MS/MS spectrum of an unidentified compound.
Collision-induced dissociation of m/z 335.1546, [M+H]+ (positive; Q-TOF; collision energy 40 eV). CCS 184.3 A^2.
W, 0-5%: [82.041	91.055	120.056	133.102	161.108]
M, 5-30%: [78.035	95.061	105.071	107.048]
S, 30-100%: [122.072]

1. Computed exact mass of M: 334.1463
2. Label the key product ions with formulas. 133.102 C10H13+; 122.072 C6H8N3+; 105.071 C8H9+
3. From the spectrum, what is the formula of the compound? C16H22N4O2S
4. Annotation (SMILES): CCc1ccc(S(=O)(=O)NC2(c3nnc[nH]3)CCC2)cc1CC
5. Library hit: 3,4-diethyl-N-[1-(4H-1,2,4-triazol-3-yl)cyclobutyl]benzene-1-sulfonamide
